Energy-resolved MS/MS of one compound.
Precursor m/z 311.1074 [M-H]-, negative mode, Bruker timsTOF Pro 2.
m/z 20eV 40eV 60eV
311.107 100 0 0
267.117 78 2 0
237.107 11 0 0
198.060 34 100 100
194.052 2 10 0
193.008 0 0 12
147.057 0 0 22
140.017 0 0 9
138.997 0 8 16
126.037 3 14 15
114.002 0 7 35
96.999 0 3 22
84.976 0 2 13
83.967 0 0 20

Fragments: 267.117 C13H19N2O2S-, 237.107 C12H17N2OS-, 193.008 C8H5N2O2S-, 138.997 C5H3N2OS-, 126.037 C6H8NS-, 114.002 C4H4NOS-
Formula: C14H20N2O4S
Smiles: CC(C)c1nc(C(=O)N(CC(=O)O)C2CCOCC2)cs1
